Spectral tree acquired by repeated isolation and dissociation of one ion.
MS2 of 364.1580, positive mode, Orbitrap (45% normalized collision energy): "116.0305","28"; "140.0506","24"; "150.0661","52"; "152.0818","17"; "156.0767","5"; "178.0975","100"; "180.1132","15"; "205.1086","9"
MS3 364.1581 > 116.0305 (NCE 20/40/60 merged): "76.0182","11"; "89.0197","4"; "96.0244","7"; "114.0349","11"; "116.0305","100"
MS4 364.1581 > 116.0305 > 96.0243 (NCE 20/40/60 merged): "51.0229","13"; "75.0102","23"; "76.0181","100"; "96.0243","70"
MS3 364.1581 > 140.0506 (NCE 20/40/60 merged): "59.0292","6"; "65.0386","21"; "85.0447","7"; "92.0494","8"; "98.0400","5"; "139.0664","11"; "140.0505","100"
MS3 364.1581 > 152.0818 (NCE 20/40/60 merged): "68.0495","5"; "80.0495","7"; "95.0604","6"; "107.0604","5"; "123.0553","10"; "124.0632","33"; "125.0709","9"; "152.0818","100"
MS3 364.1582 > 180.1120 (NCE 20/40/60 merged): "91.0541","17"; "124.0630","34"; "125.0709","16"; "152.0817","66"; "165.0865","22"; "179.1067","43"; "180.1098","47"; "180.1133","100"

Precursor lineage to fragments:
C17H20F2N5O2+ -(C12H16N4O2)-> C5H4F2N+ -(FH)-> C5H3FN+
C17H20F2N5O2+ -(C10H10F2N2O)-> C7H10N3O+
C17H20F2N5O2+ -(C8H6F2N2O)-> C9H14N3O+
1. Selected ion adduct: [M+H]+
2. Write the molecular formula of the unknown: C17H19F2N5O2
3. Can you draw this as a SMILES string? C(=O)(NC(C)c1c(F)cncc1F)N1CCc2nn(CC)c(=O)cc2C1
